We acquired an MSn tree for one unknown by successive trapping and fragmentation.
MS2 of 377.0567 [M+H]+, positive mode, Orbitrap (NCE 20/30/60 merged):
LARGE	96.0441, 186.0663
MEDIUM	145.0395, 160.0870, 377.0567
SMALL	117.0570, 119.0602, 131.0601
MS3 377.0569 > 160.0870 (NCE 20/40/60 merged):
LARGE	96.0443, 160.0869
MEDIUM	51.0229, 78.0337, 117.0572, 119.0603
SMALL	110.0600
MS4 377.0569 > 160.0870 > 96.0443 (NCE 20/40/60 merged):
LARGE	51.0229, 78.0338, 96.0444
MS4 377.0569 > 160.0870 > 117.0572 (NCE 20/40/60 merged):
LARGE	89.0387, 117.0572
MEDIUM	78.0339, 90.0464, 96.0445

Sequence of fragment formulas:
C17H15Cl2N4O2+ -(C8H5Cl2NO2)-> C9H10N3+ -(CH3N2)-> C8H7N+
- Composition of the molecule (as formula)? C17H14Cl2N4O2
- Candidate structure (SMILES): COc1c(Cl)cc(NC(=O)c2cnn(-c3ccccn3)c2C)cc1Cl
